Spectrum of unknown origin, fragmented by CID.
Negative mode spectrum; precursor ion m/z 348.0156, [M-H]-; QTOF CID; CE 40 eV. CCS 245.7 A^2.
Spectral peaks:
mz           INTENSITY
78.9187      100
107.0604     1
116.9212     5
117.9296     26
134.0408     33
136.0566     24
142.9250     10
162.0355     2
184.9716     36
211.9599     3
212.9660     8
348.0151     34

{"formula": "C15H13BrFN3O", "smiles": "O=C(c1[nH]nc(C2CC2)c1Br)N1CCc2ccc(F)cc21", "name": "1-(4-bromo-3-cyclopropyl-1H-pyrazole-5-carbonyl)-6-fluoro-2,3-dihydro-1H-indole"}
